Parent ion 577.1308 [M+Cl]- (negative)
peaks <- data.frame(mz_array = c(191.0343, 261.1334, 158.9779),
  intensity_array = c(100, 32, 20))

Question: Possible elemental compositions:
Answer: C19H24F2N10O5S (-1.1 ppm), C25H22F4N8S (-1.9 ppm), C22H33Cl2F5O5 (-2.1 ppm), C19H21F3N10O6 (+3.0 ppm), C24H30O14 (-4.0 ppm); 301 CHNOPSFCl formulas within 5 ppm
Question: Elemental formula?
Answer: C24H30O14
Question: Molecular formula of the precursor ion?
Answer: C24H30ClO14-
Question: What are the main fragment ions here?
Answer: 261.1334 C12H21O6-, 191.0343 C10H7O4-
Question: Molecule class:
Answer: Coumarins and derivatives / Coumarin glycosides
Question: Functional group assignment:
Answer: ester, alcohol, methoxy, glycoside, benzene ring
Question: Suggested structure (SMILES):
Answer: c1(OC2OC(COC3OC(C)C(O)C(O)C3O)C(O)C(OC(C)=O)C2O)cc2oc(=O)ccc2cc1OC
Question: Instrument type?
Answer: Orbitrap ID-X
Question: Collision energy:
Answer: 20% (normalized)
